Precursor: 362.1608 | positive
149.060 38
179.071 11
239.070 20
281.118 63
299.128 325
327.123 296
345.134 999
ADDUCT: [M+NH4]+
NEUTRAL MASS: 344.1260
CANDIDATE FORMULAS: C13H26Cl2N2O4 (0.0 ppm), C20H16N4O2 (-1.0 ppm), C19H20O6 (+2.9 ppm); 39 CHNOPSFCl formulas within 5 ppm
FORMULA: C19H20O6
RDBE: 10
NP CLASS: Terpenoids / Diterpenoids
SMILES: CC1C(O)C2OC(=O)C3=C2C(CCC3)C12CC(c1ccoc1)OC2=O
NAME: Teucrin A
INSTRUMENT: Orbitrap ID-X
COLLISION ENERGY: NCE 20
